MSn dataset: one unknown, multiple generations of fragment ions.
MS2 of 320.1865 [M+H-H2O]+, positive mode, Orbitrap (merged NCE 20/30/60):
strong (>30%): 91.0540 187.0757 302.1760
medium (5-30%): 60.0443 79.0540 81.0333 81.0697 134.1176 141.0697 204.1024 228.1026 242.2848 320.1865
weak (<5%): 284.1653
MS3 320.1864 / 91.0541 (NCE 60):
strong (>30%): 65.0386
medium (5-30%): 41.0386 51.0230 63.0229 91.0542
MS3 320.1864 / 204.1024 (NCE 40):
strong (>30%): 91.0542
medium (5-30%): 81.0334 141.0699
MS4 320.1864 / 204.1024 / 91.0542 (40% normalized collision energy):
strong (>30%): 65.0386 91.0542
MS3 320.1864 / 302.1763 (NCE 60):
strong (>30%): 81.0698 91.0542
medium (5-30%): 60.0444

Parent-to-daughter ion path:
C18H26NO4+, minus C11H19NO4 gives C7H7+
C18H26NO4+, minus C6H12O2 gives C12H14NO2+, minus C5H7NO2 gives C7H7+
C18H26NO4+, minus H2O gives C18H24NO3+
Question: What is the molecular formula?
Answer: C18H27NO5
Question: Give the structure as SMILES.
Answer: CC(C)(O)CC(CO)NC(=O)CC(O)CC(=O)Cc1ccccc1
